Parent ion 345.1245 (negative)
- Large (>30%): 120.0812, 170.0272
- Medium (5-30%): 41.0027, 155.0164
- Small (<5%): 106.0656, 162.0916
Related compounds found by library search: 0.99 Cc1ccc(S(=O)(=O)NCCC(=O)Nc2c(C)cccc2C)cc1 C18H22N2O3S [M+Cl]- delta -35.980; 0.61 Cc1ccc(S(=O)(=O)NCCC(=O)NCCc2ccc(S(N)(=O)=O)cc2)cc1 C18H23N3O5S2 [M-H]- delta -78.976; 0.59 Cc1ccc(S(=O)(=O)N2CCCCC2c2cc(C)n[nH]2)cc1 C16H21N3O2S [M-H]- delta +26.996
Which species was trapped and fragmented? [M+Cl]-
Exact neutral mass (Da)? 310.1560
Formula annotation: C15H23ClN4O
For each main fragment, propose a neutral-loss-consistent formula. 120.0812 C8H10N-; 106.0656 C7H8N-; 41.0027 C2HO-
Predicted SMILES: CN(c1ncc(Cl)cn1)C1CCN(CC2CCCO2)CC1
Instrument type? Orbitrap ID-X
CE: NCE 45%
